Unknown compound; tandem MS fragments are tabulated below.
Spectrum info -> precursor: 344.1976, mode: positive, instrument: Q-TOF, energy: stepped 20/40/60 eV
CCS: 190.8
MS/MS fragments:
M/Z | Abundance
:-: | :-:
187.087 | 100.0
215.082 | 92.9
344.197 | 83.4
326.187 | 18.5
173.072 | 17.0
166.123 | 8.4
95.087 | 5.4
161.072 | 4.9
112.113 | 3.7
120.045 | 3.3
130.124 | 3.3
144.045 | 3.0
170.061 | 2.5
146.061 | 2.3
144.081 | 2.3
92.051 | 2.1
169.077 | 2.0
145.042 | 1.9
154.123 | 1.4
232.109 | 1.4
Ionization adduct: [M+H]+. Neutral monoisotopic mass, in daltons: 343.1896. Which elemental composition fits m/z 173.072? C10H9N2O+. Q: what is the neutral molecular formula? C19H25N3O3. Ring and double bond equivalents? 9. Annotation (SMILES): O=C(CCCc1nc2ccccc2c(=O)[nH]1)NCC(O)C1CCCC1.
